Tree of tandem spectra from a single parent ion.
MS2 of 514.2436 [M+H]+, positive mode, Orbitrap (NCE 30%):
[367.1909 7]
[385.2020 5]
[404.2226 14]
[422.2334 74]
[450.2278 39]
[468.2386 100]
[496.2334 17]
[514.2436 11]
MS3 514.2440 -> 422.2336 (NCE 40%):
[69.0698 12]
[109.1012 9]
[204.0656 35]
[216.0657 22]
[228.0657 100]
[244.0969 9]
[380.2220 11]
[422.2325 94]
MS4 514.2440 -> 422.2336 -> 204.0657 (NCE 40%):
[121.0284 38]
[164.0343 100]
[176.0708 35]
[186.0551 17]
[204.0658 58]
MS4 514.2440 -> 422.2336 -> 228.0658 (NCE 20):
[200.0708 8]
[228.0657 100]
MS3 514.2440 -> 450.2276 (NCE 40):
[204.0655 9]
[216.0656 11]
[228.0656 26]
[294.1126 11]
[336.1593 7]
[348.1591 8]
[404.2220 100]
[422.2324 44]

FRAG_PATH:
C28H36NO8+ -(C2H4O4)-> C26H32NO4+
C28H36NO8+ -(CH4O3)-> C27H32NO5+
Q: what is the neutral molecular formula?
C28H35NO8
Class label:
Amino acids, peptides, and analogues
Structure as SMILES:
CC(C)=CCCC1(C)Oc2cc3c(c4c2C2C(O4)C(C)(O)CCC21)CN(C(CCC(=O)O)C(=O)O)C3=O
